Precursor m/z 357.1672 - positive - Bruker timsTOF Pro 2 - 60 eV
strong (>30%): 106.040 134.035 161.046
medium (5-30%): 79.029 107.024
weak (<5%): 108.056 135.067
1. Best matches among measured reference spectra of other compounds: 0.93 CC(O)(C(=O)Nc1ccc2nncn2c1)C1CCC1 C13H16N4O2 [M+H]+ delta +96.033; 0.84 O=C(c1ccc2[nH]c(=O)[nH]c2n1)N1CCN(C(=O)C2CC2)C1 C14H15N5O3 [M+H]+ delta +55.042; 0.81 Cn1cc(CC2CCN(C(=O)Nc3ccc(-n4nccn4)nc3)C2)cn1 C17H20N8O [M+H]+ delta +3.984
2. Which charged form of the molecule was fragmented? [M+H]+
3. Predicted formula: C17H20N6O3
4. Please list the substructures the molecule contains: amide, methoxy, pyridine, pyrazole
5. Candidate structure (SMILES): COCCn1cc(C2OCCC2C(=O)Nc2ccc3nncn3c2)cn1
6. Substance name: (2S,3S)-2-[1-(2-methoxyethyl)-1H-pyrazol-4-yl]-N-{[1,2,4]triazolo[4,3-a]pyridin-6-yl}oxolane-3-carboxamide
